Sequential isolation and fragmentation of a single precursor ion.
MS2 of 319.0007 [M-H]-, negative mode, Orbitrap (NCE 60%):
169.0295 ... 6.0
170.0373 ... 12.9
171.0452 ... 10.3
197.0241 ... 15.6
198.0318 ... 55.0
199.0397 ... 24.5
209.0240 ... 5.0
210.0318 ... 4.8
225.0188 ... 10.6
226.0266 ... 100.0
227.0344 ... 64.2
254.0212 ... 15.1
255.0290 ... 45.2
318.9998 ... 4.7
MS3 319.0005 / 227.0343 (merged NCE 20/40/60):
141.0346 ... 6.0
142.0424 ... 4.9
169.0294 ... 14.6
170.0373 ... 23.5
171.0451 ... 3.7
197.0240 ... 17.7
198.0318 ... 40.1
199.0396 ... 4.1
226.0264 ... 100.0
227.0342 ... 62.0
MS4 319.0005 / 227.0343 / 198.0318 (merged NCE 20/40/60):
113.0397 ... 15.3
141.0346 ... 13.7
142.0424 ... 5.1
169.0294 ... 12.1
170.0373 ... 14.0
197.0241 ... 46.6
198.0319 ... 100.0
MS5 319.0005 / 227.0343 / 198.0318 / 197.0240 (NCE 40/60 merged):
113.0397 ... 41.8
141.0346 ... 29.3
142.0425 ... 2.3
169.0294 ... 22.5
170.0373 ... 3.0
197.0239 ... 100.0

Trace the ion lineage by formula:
C15H8ClO6-, minus C2HClO2 gives C13H7O4-, minus CHO gives C12H6O3-, minus H gives C12H5O3-
Question: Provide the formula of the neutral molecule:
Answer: C15H9ClO6
Question: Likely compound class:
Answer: Anthraquinones
Question: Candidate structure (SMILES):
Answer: O=C1c2cc(CO)cc(O)c2C(=O)c2c1cc(O)c(Cl)c2O
